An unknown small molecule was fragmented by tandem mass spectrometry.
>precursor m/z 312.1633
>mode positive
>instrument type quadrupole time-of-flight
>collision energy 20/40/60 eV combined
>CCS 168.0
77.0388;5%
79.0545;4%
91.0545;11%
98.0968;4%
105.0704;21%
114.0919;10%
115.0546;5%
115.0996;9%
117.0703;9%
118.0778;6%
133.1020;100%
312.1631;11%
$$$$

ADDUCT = [M+H]+
NEUTRAL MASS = 311.1555
PRECURSOR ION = C16H26NO3S+
FRAGMENTS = 133.1020 C10H13+; 115.0996 C6H13NO+; 114.0919 C6H12NO+
FORMULA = C16H25NO3S
GROUPS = sulfonamide, benzene ring, morpholine
SMILES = C1(C)CN(S(=O)(=O)c2c(C)c(C)cc(C)c2C)CC(C)O1
